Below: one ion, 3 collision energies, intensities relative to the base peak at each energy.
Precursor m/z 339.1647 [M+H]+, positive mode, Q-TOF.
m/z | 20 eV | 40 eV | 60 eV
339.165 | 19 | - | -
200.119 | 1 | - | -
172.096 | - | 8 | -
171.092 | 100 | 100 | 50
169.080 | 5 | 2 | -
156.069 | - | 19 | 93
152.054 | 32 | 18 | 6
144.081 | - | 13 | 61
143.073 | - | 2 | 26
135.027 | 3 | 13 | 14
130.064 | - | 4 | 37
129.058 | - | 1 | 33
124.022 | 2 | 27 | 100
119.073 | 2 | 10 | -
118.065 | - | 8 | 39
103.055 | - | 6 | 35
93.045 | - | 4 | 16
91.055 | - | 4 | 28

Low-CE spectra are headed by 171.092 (C11H11N2+); high-CE spectra are headed by 124.022 (C6H6NS+).
- Which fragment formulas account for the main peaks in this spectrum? 171.092 C11H11N2+; 156.069 C10H8N2+; 152.054 C8H10NS+; 135.027 C8H7S+; 130.064 C9H8N+; 124.022 C6H6NS+; 118.065 C8H8N+; 103.055 C8H7+
- Neutral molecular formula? C19H22N4S
- Inferred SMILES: CC(NCc1cnc(C2CCC2)s1)c1ccccc1-n1cccn1
